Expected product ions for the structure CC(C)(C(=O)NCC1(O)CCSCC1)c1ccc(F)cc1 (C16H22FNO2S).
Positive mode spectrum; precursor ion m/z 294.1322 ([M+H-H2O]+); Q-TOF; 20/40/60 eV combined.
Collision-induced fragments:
dominant, >30%: 137.077,109.045,294.133
intermediate, 5-30%: 113.042,79.055,77.039,130.069
minor, <5%: 85.011
CCS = 167.6
